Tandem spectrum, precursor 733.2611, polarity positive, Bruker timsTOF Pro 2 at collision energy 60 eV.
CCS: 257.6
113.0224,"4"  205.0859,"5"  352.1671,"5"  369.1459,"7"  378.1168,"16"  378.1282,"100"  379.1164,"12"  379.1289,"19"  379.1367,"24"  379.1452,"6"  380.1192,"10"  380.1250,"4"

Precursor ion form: [2M+Na]+. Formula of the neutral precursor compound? C19H21N3O2S. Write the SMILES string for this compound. CC(C)Cn1nc(C(=O)NC(C)c2cccs2)c2ccccc2c1=O.
